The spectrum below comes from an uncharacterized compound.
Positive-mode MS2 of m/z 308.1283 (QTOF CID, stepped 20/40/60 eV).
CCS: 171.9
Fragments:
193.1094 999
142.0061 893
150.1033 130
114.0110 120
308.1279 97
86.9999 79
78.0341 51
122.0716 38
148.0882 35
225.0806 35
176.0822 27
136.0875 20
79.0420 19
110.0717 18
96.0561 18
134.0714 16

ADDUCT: [M+H]+
FORMULA: C14H18ClN5O
SMILES: Cc1nc(C2CCCCN2C(=O)c2cc(Cl)cn2C)n[nH]1
